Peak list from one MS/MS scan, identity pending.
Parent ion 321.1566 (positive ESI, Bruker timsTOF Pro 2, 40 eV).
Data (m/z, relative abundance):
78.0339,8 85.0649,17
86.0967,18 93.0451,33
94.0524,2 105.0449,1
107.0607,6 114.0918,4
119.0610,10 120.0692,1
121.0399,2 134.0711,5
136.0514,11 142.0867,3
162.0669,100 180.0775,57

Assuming [M+H]+, subtracting the adduct gives 321.1566 - 1.0073 = 320.1493 Da for the neutral.
Within 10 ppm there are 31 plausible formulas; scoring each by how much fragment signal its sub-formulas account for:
C15H20N4O4 +2.7 ppm, 100%
C13H17FN8O -5.0 ppm, 100%
C15H20F4N2O -5.8 ppm, 99%
C10H18F2N8O2 -8.6 ppm, 100%
Rather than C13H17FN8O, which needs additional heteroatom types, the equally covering C15H20N4O4 is selected (+2.7 ppm, RDBE 8).
Proposed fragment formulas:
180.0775 C8H10N3O2+, loss of C7H11NO2
162.0669 C8H8N3O+, loss of C7H13NO3
142.0867 C7H12NO2+, loss of C8H9N3O2
136.0514 C6H6N3O+, loss of C9H15NO3
134.0711 C7H8N3+, loss of C8H13NO4
114.0918 C6H12NO+, loss of C9H9N3O3
86.0967 C5H12N+, loss of C10H9N3O4
85.0649 C5H9O+, loss of C10H12N4O3
78.0339 C5H4N+, loss of C10H17N3O4
Putative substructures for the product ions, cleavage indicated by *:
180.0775 *OCCn1nc2ccccn2c1=O
162.0669 *CCn1nc2ccccn2c1=O
142.0867 *C(=O)CNC(=O)C(C)CC
136.0514 *n1nc2ccccn2c1=O
The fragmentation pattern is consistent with CCC(C)C(=O)NCC(=O)OCCn1nc2ccccn2c1=O, formula C15H20N4O4.
Because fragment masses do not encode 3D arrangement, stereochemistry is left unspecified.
